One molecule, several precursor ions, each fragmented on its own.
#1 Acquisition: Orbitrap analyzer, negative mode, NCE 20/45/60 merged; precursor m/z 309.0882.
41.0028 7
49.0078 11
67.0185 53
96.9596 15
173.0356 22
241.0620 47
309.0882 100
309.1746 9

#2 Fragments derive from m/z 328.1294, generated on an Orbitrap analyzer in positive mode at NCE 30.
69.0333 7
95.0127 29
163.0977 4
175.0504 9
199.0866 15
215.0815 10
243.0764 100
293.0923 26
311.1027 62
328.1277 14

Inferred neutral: 310.0955 from 309.0882 as [M-H]-, 310.0956 from 328.1294 as [M+NH4]+
Molecular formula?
C17H14N2O4
Fragment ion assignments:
from the [M+NH4]+ precursor, 311.1027 C17H15N2O4+, 293.0923 C17H13N2O3+, 243.0764 C13H11N2O3+, 199.0866 C12H11N2O+, 95.0127 C5H3O2+
SMILES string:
Cc1ccc(NC(=O)c2ccco2)cc1NC(=O)c1ccco1
Name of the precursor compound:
N-[5-(2-furoylamino)-2-methylphenyl]-2-furamide
